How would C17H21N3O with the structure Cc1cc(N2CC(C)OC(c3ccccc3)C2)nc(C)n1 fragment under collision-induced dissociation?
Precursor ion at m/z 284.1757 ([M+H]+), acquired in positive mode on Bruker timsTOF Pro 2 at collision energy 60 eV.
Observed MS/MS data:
large, >30%: [83.061 136.087 103.054 108.069 109.076 106.066 77.039]
medium, 5-30%: [123.092]
